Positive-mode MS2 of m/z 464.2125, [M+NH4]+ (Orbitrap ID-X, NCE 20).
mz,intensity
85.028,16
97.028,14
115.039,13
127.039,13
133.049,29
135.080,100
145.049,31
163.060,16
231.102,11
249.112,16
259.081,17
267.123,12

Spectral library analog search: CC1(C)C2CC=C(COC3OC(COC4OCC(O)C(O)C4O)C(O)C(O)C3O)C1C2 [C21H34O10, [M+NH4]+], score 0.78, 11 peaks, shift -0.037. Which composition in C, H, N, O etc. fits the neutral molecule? C20H30O11. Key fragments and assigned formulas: 259.081 C11H15O7+, 163.060 C6H11O5+, 145.049 C6H9O4+, 135.080 C9H11O+, 133.049 C5H9O4+. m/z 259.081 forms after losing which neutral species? C9H19NO4. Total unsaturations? 6. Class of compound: Organic oxygen compounds > Organooxygen compounds > Carbohydrates and carbohydrate conjugates. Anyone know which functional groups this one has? alcohol, methoxy, glycoside, benzene ring. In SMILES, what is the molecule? COc1ccc(CCOC2OC(COC3OCC(O)C(O)C3O)C(O)C(O)C2O)cc1. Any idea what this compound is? 2-(4-methoxyphenyl)ethyl 6-O-a-L-arabinopyranosyl-b-D-glucopyranoside. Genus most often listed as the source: Rhodiola.
